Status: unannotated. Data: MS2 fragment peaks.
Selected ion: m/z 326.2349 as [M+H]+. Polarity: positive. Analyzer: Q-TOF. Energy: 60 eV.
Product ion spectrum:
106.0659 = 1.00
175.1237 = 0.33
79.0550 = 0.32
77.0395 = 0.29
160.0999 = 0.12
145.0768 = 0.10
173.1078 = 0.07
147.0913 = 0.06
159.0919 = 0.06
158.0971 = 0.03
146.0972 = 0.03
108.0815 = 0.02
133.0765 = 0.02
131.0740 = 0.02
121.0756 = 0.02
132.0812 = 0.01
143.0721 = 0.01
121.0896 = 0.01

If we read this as [M+H]+, the neutral should be 326.2349 - 1.0073 = 325.2276 Da.
There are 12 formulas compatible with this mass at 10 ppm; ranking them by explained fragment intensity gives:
C19H27N5 +3.0 ppm, 99%
C16H28FN5O -0.5 ppm, 89%
C16H31N5S -7.4 ppm, 88%
The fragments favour C19H27N5 (+3.0 ppm; RDBE 9).
Going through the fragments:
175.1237 C11H15N2+, loss of C8H13N3
173.1078 C11H13N2+, loss of C8H15N3
160.0999 C10H12N2+, loss of C9H16N3
147.0913 C9H11N2+, loss of C10H17N3
145.0768 C9H9N2+, loss of C10H19N3
106.0659 C7H8N+, loss of C12H20N4
77.0395 C6H5+, loss of C13H23N5
Substructures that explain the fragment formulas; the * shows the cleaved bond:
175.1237 *Cc1ccc(C)nc1N1CCCC1
173.1078 *Cc1ccc(C)nc1N1CCCC1
160.0999 *c1ccc(C)nc1N1CCCC1
147.0913 *c1ccc(*)c(N2CCCC2)n1
Identified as Cc1ccc(CNc2ccnc(C(C)(C)C)n2)c(N2CCCC2)n1 (molecular formula C19H27N5).
